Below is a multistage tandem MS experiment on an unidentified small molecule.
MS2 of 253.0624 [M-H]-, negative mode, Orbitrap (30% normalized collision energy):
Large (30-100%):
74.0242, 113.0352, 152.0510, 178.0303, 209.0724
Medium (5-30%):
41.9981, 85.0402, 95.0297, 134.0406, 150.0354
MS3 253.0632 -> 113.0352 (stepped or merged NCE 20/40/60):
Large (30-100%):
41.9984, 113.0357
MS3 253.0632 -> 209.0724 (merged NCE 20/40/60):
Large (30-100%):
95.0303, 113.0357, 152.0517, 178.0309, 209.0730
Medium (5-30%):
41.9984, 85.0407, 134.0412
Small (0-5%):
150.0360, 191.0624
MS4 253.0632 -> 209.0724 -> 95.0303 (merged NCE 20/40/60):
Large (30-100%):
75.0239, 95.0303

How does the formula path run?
C11H10FN2O4- -(C7H5FO2)-> C4H5N2O2-
C11H10FN2O4- -(CO2)-> C10H10FN2O2- -(C4H6N2O2)-> C6H4F-
Suggest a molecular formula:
C11H11FN2O4
Can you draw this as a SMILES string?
O=C(O)CNC(=O)CNC(=O)c1ccc(F)cc1
